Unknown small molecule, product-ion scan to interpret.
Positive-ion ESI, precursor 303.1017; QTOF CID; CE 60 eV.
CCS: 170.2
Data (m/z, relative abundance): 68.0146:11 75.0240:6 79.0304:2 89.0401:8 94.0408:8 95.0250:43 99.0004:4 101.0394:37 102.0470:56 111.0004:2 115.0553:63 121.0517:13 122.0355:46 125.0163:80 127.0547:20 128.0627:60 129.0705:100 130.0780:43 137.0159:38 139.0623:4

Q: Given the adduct [M+H]+, what is the neutral mass? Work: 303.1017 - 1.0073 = 302.0944 Da.
56 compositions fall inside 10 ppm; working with C15H15ClN4O (+3.3 ppm; RDBE 10).
Peak-by-peak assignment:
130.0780 C10H10+, loss of C5H6ClN4O
129.0705 C10H9+, loss of C5H7ClN4O
128.0627 C10H8+, loss of C5H8ClN4O
125.0163 C7H6Cl+, loss of C8H10N4O; chlorobenzyl
122.0355 C5H4N3O+, loss of C10H12ClN
115.0553 C9H7+, loss of C6H9ClN4O
102.0470 C8H6+, loss of C7H10ClN4O
Give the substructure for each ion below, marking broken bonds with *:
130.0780 *CC1(c2cccc(*)c2)CC1
129.0705 *CC1(c2cccc(*)c2)CC1
128.0627 *CC1(c2cccc(*)c2)CC1
122.0355 *C(=O)c1cncnc1N
The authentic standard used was 4-amino-N-{[1-(3-chlorophenyl)cyclopropyl]methyl}pyrimidine-5-carboxamide, C15H15ClN4O, SMILES Nc1ncncc1C(=O)NCC1(c2cccc(Cl)c2)CC1.
